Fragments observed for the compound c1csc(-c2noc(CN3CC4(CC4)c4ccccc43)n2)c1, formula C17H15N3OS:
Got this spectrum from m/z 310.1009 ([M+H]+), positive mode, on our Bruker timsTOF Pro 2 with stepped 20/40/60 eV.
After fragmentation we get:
110.007 3
115.055 6
117.058 14
130.066 18
142.066 3
143.074 49
156.082 8
158.098 100
